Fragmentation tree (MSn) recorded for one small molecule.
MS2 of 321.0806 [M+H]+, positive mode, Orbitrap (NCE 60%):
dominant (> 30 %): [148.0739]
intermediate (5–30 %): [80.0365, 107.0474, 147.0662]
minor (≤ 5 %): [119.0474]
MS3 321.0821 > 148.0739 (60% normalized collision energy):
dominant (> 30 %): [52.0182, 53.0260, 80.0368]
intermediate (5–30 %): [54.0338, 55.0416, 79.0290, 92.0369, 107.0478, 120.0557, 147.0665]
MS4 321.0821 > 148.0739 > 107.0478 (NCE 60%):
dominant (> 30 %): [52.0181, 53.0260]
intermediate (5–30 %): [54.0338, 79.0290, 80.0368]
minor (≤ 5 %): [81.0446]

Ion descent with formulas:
C14H14FN4O2S+ -(C7H6FO2S)-> C7H8N4+ -(C2H3N)-> C5H5N3+
FORMULA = C14H13FN4O2S
SMILES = Cc1nc2c(NS(=O)(=O)c3ccc(F)c(C)c3)cccn2n1
NAME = 4-FLUORO-3-METHYL-N-{2-METHYL-[1,2,4]TRIAZOLO[1,5-A]PYRIDIN-8-YL}BENZENE-1-SULFONAMIDE
